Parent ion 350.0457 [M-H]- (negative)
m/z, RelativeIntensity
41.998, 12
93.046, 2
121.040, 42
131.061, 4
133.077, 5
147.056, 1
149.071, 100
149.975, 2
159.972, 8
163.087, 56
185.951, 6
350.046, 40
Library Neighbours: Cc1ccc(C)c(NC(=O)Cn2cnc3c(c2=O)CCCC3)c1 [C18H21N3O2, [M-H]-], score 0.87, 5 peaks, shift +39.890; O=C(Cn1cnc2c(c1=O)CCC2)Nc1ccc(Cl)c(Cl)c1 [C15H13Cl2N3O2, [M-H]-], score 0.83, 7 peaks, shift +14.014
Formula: C16H15Cl2N3O2
Fragments: 163.087 C9H11N2O-, 159.972 C6H4Cl2N-, 149.071 C8H9N2O-, 121.040 C6H5N2O-, 41.998 CNO-
Diagnostic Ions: 41.998 = cyanate
Groups: amide; benzene ring; pyrimidine; aryl chloride
Smiles: c1(NC(=O)Cn2cnc3c(c2=O)CCCC3)ccc(Cl)c(Cl)c1
Instrument: Orbitrap ID-X, MSn scans merged into one pseudo-MS2
Collision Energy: NCE 20/40/45/60 merged
